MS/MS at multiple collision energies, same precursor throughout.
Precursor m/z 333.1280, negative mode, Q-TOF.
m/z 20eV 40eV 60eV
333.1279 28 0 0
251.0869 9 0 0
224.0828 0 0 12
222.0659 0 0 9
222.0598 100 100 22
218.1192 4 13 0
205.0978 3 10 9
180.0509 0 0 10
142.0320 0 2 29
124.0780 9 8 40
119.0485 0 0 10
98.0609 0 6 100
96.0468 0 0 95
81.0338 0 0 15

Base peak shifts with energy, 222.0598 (C11H12NO2S-) first, then 98.0609 (C5H8NO-) at the top of the ramp.
Question: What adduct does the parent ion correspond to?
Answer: [M-H]-
Question: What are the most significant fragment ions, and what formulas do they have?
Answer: 222.0598 C11H12NO2S-; 218.1192 C13H16NO2-; 142.0320 C6H8NOS-; 124.0780 C7H10NO-; 119.0485 C8H7O-; 98.0609 C5H8NO-; 96.0468 C5H6NO-; 81.0338 C5H5O-
Question: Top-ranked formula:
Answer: C17H22N2O3S
Question: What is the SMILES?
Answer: C1CCC1C(=O)N1CSCC1C(=O)NC1CCCc2occc21
